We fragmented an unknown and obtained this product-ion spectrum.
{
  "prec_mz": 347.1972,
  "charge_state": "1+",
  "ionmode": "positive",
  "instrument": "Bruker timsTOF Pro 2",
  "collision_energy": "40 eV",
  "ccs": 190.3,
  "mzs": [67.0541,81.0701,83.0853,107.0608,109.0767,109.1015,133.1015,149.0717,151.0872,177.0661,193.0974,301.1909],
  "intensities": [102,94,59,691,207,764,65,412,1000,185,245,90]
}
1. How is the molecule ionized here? [M+H]+
2. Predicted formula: C19H26N2O4
3. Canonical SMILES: CC(=O)Nc1ccc(NC(=O)C(C)(CC(=O)O)C2CCCCC2)cc1
4. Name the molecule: 3-cyclohexyl-3-[(4-acetamidophenyl)carbamoyl]-3-methylpropanoic acid
